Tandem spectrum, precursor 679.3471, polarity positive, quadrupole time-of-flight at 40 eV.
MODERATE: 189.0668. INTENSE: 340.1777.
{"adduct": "[2M+H]+", "neutral_mass": "339.1695", "formula": "C18H21N5O2", "precursor_ion": "C36H43N10O4+", "fragments": "340.1777 C18H22N5O2+, 189.0668 C10H9N2O2+", "rdbe": "11", "smiles": "O=C(NC1CCCC1n1ccnc1)c1ccc(N2CCNC2=O)cc1"}
